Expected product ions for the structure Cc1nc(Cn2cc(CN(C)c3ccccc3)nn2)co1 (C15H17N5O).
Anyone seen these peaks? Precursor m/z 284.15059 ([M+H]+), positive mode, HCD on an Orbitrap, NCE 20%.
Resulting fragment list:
m/z 55.05423|0.08  68.04942|0.72[C4H6N+]  96.04435|1.00[C5H6NO+]  114.05499|0.23  144.08086|0.83  149.07101|0.75  159.09175|0.05  160.09963|0.16  189.11366|0.24[C10H13N4+]  197.10754|0.04  215.11832|0.05  284.15070|0.32[C15H18N5O+]
